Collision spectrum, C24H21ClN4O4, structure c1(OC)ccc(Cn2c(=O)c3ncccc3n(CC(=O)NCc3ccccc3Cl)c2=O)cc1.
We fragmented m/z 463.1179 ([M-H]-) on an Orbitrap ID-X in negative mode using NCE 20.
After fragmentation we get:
282.0886,"554";296.1043,"1000";300.0547,"372";463.1192,"267"
